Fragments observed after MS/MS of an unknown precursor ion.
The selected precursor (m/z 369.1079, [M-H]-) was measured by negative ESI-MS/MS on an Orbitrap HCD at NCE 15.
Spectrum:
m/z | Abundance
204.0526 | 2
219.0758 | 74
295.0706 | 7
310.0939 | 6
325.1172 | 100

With [M-H]- as the ion type, we get M = 369.1079 + 1.0073 = 370.1152.
Got 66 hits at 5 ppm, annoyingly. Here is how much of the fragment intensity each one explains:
C12H15FN8O5 +0.6 ppm, 100%
C13H19N6O5P -0.8 ppm, 100%
C14H19ClN6O4 -1.2 ppm, 100%
C15H22F3O5P -1.4 ppm, 100%
C19H18N2O6 -3.5 ppm, 100%
Tied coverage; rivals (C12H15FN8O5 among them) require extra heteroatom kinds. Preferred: C19H18N2O6, -3.5 ppm, RDBE 12.
Explained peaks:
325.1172 C18H17N2O4-, loss of carbon dioxide (CO2)
310.0939 C17H14N2O4-, loss of C2H3O2
295.0706 C16H11N2O4-, loss of C3H6O2
219.0758 C11H11N2O3-, loss of C8H6O3
Correct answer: C(=O)(O)C(NC(=O)c1cc2c(OC)ccc(OC)c2[nH]1)c1ccc(O)cc1 with formula C19H18N2O6
